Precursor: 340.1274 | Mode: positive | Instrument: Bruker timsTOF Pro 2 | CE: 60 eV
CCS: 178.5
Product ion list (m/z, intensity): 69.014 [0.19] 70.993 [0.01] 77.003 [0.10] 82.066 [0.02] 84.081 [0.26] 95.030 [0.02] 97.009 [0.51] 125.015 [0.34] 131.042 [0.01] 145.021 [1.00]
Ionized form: [M+H]+
What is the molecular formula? C16H16F3N3O2
Molecular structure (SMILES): O=C(c1cc(C(F)F)[nH]n1)N1CCCC1COc1ccc(F)cc1
